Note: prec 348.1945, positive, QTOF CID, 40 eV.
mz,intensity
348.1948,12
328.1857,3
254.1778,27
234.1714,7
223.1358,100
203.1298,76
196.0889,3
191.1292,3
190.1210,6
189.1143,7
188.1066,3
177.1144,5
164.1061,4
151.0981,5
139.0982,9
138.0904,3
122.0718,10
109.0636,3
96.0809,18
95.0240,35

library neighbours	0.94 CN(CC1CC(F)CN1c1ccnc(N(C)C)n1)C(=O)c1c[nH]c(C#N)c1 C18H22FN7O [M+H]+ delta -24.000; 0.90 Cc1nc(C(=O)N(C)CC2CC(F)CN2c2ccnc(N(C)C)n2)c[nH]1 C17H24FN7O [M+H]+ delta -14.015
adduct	[M+H]+
neutral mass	347.1870
formula	C16H22FN7O
smiles	CN(CC1CC(F)CN1c1ccnc(N(C)C)n1)C(=O)c1cn[nH]c1
